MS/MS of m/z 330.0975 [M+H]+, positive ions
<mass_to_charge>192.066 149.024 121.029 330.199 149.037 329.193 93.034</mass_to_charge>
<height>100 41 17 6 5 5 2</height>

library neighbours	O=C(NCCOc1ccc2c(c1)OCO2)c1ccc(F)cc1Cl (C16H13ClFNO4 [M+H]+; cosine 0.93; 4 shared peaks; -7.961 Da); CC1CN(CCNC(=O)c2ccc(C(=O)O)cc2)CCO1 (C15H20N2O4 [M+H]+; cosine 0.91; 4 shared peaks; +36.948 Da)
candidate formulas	C17H15NO6 (+0.9 ppm), C18H19NOS2 (-1.8 ppm), C12H16ClF4N3O (-4.8 ppm), C10H20FN3O4S2 (+7.0 ppm), C8H18ClFN7O2P (-9.1 ppm); 66 CHNOPSFCl formulas within 10 ppm
formula	C17H15NO6
smiles	O=C(O)c1ccc(C(=O)NCCOc2ccc3c(c2)OCO3)cc1
instrument	Bruker timsTOF Pro 2
collision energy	20/40/60 eV combined
ccs	181.7
